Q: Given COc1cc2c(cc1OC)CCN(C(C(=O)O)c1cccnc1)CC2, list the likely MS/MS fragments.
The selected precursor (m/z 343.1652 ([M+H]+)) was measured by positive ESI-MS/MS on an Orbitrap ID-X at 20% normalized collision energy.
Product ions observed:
94.0649 46 C6H8N+
165.0911 91 C10H13O2+
178.0990 25 C11H14O2+
179.0939 43 C10H13NO2+
190.0987 22 C12H14O2+
206.1177 160 C12H16NO2+
207.1254 999 C12H17NO2+
208.1333 26 C12H18NO2+
297.1603 94 C18H21N2O2+
299.1759 369 C18H23N2O2+
343.1655 836 C19H23N2O4+
